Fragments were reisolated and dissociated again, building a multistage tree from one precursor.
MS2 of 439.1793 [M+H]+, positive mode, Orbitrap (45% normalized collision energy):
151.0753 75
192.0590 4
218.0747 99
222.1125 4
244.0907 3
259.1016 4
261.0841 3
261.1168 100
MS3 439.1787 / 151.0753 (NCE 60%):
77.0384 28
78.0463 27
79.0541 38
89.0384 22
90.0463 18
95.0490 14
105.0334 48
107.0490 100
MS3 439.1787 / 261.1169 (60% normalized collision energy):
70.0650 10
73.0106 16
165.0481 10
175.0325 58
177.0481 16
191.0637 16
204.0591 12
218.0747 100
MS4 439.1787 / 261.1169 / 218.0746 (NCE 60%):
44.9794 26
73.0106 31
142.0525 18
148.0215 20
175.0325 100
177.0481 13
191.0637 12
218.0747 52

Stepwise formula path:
C23H27N4O3S+, minus C14H16N4OS gives C9H11O2+
C23H27N4O3S+, minus C10H10O3 gives C13H17N4S+, minus C2H5N gives C11H12N3S+
formula: C23H26N4O3S
smiles: COc1ccc(CC(=O)N2CCN(c3ccc(-c4nc(C)cs4)cn3)CC2)cc1OC
name: 2-(3,4-DIMETHOXYPHENYL)-1-{4-[5-(4-METHYL-1,3-THIAZOL-2-YL)PYRIDIN-2-YL]PIPERAZIN-1-YL}ETHAN-1-ONE
